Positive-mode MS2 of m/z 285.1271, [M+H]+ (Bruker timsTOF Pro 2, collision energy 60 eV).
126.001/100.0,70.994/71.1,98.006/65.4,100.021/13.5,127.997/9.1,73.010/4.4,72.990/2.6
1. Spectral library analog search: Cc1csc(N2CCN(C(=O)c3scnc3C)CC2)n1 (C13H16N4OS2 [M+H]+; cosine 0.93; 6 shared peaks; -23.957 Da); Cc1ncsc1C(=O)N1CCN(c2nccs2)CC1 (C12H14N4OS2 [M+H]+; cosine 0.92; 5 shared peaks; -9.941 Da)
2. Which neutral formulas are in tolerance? C13H17F5O (-0.5 ppm), C13H20N2O3S (+1.3 ppm), C12H22ClFO4 (+2.7 ppm), C11H19F3N2OS (+9.9 ppm); 31 CHNOPSFCl formulas within 10 ppm
3. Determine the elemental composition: C13H20N2O3S
4. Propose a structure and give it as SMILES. c1nc(C)c(C(=O)NC(C)(C(=O)OCC)C(C)C)s1
5. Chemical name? ethyl 2,3-dimethyl-2-[(4-methyl-1,3-thiazol-5-yl)formamido]butanoate
